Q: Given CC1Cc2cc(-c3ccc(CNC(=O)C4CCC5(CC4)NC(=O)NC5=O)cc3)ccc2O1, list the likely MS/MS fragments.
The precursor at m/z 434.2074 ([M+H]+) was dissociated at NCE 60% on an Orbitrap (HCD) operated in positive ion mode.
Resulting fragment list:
103.054 [3][C8H7+] 138.047 [4] 142.086 [12][C7H12NO2+] 153.071 [13] 165.070 [3][C13H9+] 167.085 [4][C13H11+] 180.093 [3][C14H12+] 195.079 [8][C14H11O+] 223.112 [100][C16H15O+]
